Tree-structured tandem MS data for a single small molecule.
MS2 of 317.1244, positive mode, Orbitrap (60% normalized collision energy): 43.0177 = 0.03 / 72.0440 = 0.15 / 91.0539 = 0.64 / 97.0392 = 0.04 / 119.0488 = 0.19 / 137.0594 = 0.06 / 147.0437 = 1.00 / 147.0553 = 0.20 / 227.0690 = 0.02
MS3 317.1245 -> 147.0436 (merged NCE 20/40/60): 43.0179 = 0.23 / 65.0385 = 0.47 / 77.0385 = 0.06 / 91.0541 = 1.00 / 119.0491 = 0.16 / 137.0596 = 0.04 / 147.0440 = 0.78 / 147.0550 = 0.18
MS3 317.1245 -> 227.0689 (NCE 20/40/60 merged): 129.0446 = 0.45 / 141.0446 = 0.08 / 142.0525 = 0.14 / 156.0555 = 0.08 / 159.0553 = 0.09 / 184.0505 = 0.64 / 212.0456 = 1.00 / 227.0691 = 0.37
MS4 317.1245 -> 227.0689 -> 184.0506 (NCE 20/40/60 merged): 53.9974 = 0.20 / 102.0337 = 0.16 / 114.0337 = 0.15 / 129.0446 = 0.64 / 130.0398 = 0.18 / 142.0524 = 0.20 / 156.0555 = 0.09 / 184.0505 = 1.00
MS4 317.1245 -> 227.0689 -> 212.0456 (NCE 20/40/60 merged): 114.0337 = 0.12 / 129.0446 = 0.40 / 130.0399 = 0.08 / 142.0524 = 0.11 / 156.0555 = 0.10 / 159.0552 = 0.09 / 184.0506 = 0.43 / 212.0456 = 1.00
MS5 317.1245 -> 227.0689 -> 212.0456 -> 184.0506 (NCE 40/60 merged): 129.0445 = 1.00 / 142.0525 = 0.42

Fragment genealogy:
C15H17N4O4+ -(C6H10N4O2)-> C9H7O2+
C15H17N4O4+ -(C3H8NO2)-> C12H9N3O2+ -(CH3)-> C11H6N3O2+ -(CO)-> C10H6N3O+
{"adduct": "[M+H]+", "formula": "C15H16N4O4", "smiles": "COc1nc(CNC(=O)c2ccc(C(C)=O)cc2)nc(OC)n1"}
